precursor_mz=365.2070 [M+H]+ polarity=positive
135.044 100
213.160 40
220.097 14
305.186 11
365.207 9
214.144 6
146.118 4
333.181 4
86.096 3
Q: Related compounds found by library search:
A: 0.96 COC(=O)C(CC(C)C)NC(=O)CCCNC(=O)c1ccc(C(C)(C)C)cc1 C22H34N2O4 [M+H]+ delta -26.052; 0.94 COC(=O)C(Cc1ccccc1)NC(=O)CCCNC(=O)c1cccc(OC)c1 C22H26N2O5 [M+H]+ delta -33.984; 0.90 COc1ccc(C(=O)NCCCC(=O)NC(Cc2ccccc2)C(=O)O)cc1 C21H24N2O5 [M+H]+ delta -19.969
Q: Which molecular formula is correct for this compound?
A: C19H28N2O5
Q: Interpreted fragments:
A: 305.186 C17H25N2O3+; 220.097 C12H14NO3+; 214.144 C11H20NO3+; 213.160 C11H21N2O2+; 135.044 C8H7O2+
Q: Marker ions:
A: 135.044 = methylenedioxybenzyl or methoxybenzoyl, 86.096 = leucine/isoleucine immonium
Q: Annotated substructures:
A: ester, amide, methoxy, benzene ring
Q: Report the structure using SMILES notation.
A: COC(=O)C(CC(C)C)NC(=O)CCCNC(=O)c1ccc(OC)cc1
Q: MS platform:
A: Orbitrap ID-X
Q: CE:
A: NCE 20
